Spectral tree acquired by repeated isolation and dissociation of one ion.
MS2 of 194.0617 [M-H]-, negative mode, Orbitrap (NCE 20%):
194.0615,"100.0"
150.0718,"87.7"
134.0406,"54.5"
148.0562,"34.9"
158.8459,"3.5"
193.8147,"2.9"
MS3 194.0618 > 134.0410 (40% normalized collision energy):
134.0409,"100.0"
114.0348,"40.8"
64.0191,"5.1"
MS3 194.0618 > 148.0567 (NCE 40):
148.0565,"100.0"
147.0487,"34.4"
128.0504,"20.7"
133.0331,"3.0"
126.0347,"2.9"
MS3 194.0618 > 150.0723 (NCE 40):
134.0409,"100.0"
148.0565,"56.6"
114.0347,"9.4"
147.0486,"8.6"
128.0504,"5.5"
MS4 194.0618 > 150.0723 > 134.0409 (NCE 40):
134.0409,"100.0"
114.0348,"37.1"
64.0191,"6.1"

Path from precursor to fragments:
C10H9FNO2- -(C2H4O2)-> C8H5FN-
C10H9FNO2- -(CH2O2)-> C9H7FN-
C10H9FNO2- -(CO2)-> C9H9FN- -(CH4)-> C8H5FN-
MolecularFormula: C10H10FNO2
Canonical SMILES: O=C(O)C1CNc2ccc(F)cc2C1
Known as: 6-fluoro-1,2,3,4-tetrahydroquinoline-3-carboxylic acid
